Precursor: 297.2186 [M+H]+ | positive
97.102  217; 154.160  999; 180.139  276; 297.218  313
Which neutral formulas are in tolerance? C9H28N8OS (+2.2 ppm), C16H28N2O3 (+4.5 ppm), C14H30F2N2S (+5.2 ppm), C10H29N6O2P (+8.0 ppm), C21H28O (-9.1 ppm); 11 CHNOPSFCl formulas within 10 ppm
Composition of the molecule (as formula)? C16H28N2O3
For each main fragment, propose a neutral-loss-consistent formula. 180.139 C11H18NO+, 154.160 C10H20N+, 97.102 C7H13+
Give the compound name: 1-(cyclohexylmethyl)-1-cyclopropyl-3-[(1,4-dioxan-2-yl)methyl]urea
SMILES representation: O=C(NCC1COCCO1)N(CC1CCCCC1)C1CC1
Instrument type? Bruker timsTOF Pro 2
Which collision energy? 20 eV
